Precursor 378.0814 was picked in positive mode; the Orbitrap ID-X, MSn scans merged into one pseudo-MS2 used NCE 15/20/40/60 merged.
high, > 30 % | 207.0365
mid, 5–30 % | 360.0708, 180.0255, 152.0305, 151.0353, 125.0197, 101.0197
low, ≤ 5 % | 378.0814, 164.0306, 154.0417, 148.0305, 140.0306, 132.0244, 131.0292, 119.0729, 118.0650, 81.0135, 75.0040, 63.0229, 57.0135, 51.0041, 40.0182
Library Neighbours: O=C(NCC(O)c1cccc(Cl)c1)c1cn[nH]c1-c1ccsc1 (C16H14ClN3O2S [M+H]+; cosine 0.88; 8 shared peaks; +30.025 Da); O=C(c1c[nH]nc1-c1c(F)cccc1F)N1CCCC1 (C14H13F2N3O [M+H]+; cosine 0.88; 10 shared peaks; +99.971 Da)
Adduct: [M+H]+
Candidate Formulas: C18H14ClF2N3O2 (-0.4 ppm), C12H16ClN5O7 (+0.8 ppm), C9H18F2N5O5PS (+1.8 ppm), C13H15Cl2F2N7 (+1.9 ppm), C12H17FN5O4PS (+4.9 ppm); 73 CHNOPSFCl formulas within 5 ppm
Formula: C18H14ClF2N3O2
Groups: amide; alcohol; benzene ring; pyrazole; aryl fluoride; aryl chloride
Smiles: O=C(NCC(O)c1cccc(Cl)c1)c1cn[nH]c1-c1c(F)cccc1F
